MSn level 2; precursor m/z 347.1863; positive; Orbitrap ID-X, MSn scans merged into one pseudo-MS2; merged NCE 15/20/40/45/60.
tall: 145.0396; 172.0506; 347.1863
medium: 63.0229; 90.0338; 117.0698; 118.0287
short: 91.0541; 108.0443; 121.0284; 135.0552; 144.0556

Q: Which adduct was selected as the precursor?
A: [M+H]+
Q: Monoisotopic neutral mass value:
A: 346.1794
Q: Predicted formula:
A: C21H22N4O
Q: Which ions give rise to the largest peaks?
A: 172.0506 C9H6N3O+, 144.0556 C8H6N3+, 118.0287 C7H4NO+, 117.0698 C9H9+, 90.0338 C6H4N+
Q: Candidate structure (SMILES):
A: c1cccc(C2(C)CCN(C(=O)c3ccc(-n4cncn4)cc3)CC2)c1
